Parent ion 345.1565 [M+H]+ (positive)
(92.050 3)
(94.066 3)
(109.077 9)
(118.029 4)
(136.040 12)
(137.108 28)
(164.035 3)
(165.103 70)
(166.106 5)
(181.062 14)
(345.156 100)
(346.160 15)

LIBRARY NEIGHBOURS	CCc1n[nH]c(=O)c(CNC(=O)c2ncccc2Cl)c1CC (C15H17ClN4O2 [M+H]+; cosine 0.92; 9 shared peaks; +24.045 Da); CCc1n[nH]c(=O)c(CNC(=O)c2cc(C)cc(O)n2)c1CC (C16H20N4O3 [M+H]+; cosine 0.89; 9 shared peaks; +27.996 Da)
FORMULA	C17H20N4O4
FRAGMENTS	181.062 C8H9N2O3+, 165.103 C9H13N2O+, 137.108 C8H13N2+, 136.040 C7H6NO2+, 109.077 C6H9N2+
SMILES	CCc1n[nH]c(=O)c(CNC(=O)c2ccc(C(=O)O)c(C)n2)c1CC
INSTRUMENT	Bruker timsTOF Pro 2
COLLISION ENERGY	20/40/60 eV combined
CCS	185.2
